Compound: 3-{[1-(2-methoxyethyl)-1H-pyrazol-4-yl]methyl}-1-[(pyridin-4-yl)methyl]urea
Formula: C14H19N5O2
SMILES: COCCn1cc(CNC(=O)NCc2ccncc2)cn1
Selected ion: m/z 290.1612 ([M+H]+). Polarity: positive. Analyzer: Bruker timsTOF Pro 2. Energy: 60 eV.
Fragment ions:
67.042, Intensität 0.02; 79.042, Intensität 0.14; 80.050, Intensität 0.51; 81.045, Intensität 0.62; 92.050, Intensität 0.10; 93.058, Intensität 1.00; 95.061, Intensität 0.13; 105.046, Intensität 0.03; 107.061, Intensität 0.71; 109.075, Intensität 0.03
135.056, Intensität 0.50; 139.087, Intensität 0.09
